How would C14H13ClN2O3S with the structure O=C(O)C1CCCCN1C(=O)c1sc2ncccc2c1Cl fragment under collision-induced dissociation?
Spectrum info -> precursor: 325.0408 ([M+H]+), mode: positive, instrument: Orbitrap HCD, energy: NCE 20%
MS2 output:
small peaks (below 5%) | 169.983 [C7H5ClNS+] / 234.022
mid-size peaks (5-30%) | 197.977 [C8H5ClNOS+] / 213.972 / 279.035 [C13H12ClN2OS+]
big peaks (above 30% of base peak) | 84.081 [C5H10N+] / 195.962 [C8H3ClNOS+] / 325.040 [C14H14ClN2O3S+]
